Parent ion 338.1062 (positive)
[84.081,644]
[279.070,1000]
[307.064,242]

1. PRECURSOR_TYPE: [M+H]+
2. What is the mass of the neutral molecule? 337.0993
3. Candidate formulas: C16H17ClFN3O2 (-1.2 ppm), C16H19NO5S (+1.6 ppm), C17H15N5OS (-2.4 ppm), C11H14F3N5O4 (-2.6 ppm); 35 CHNOPSFCl formulas within 5 ppm
4. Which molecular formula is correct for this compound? C16H17ClFN3O2
5. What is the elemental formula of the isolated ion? C16H18ClFN3O2+
6. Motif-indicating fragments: 84.081 = tetrahydropyridinium (piperidine type)
7. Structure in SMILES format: CNC(=O)C1CCCCN1C(=O)c1[nH]c2ccc(F)cc2c1Cl
8. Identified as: 1-(3-chloro-5-fluoro-1H-indole-2-carbonyl)-N-methylpiperidine-2-carboxamide
9. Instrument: Orbitrap ID-X
10. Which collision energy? 20% (normalized)
